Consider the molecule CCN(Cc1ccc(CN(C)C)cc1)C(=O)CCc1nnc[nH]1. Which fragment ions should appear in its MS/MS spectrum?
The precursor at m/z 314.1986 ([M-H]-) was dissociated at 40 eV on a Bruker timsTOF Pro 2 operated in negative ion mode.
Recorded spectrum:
81.0321 3
94.0408 67 C4H4N3-
95.0247 15
118.0666 9 C8H8N-
122.0362 100 C5H4N3O-
134.0968 3 C9H12N-
241.1111 3 C13H13N4O-
